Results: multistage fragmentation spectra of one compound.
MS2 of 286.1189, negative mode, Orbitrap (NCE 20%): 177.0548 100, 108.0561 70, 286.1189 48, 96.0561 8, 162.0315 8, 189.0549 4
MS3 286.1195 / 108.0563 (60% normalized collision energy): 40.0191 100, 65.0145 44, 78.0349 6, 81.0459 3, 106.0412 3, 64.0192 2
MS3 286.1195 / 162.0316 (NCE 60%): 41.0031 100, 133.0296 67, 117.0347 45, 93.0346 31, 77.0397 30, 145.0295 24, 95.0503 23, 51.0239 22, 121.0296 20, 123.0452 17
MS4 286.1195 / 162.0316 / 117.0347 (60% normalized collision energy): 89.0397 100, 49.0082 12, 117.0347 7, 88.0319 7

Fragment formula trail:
C15H16N3O3-, minus C10H10O3 gives C5H6N3-
1. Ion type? [M-H]-
2. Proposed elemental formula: C15H17N3O3
3. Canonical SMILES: O(C)c1ccc2c(c1)CC(C(=O)Nc1cc(C)[nH]n1)CO2
